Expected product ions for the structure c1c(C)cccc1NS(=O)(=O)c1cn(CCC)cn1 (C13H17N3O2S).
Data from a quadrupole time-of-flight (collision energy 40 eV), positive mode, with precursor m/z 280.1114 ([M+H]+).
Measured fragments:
strong (>30%): 107.073 106.065
weak (<5%): 111.092 79.054
